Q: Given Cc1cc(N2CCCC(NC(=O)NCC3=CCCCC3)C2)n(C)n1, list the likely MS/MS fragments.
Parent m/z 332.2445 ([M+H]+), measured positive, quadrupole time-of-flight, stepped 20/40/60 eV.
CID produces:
332.245; 100
221.140; 74
178.134; 68
124.087; 14
195.161; 14
150.103; 13
110.072; 11
CCS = 187.0
